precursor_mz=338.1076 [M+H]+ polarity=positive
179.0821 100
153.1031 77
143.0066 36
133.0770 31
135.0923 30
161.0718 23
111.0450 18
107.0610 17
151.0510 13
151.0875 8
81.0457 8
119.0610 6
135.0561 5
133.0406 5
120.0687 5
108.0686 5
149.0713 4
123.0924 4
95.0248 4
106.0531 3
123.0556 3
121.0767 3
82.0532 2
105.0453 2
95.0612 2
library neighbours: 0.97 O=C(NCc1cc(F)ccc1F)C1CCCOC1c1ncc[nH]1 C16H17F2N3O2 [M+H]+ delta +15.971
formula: C16H17ClFN3O2
fragments: 179.0821 C9H11N2O2+; 151.0510 C7H7N2O2+; 143.0066 C7H5ClF+; 120.0687 C7H8N2+; 111.0450 C6H7O2+
name: (2R,3R)-N-[(2-chloro-6-fluorophenyl)methyl]-2-(1H-imidazol-2-yl)oxane-3-carboxamide
smiles: O=C(NCc1c(F)cccc1Cl)C1CCCOC1c1ncc[nH]1
instrument: Bruker timsTOF Pro 2
collision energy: 40 eV
ccs: 175.8
